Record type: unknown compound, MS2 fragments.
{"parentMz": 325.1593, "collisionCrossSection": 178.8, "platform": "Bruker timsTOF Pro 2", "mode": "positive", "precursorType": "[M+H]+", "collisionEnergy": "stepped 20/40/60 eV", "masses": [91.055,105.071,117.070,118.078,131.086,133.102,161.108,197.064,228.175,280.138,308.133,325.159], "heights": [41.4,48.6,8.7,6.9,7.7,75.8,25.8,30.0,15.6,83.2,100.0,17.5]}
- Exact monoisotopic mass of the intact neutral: 324.1508
- What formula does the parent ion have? C16H25N2O3S+
- Based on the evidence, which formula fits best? C16H24N2O3S
- Molecule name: (3S,4S)-1-(4-tert-butylbenzenesulfonyl)-4-methylpyrrolidine-3-carboxamide
- Tentative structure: CC1CN(S(=O)(=O)c2ccc(C(C)(C)C)cc2)CC1C(N)=O
